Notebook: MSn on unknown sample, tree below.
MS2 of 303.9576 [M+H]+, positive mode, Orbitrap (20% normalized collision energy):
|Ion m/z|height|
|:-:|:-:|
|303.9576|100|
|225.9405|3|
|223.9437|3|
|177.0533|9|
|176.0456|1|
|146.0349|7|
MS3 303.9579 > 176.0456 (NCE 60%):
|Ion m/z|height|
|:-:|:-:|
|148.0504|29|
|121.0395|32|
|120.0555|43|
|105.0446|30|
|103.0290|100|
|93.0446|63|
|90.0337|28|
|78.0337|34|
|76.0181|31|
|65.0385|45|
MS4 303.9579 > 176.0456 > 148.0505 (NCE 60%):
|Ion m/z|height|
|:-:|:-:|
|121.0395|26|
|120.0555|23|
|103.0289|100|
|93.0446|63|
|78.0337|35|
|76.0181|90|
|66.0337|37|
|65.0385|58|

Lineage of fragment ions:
C8H7IN3O2+ -(HI)-> C8H6N3O2+ -(CO)-> C7H6N3O+
Question: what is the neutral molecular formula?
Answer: C8H6IN3O2
Question: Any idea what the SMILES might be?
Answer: O(C)C(=O)c1cnc2n[nH]c(I)c2c1
Question: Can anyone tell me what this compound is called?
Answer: METHYL 3-IODO-1H-PYRAZOLO[3,4-B]PYRIDINE-5-CARBOXYLATE
